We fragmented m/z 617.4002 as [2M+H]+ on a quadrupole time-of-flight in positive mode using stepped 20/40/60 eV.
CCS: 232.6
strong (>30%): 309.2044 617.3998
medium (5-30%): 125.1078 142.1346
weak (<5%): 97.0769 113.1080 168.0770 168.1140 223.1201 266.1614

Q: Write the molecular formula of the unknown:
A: C14H24N6O2
Q: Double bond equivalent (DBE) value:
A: 6
Q: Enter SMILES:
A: COCCn1cc(NC(=O)NCC2CN3CCN2CC3)cn1
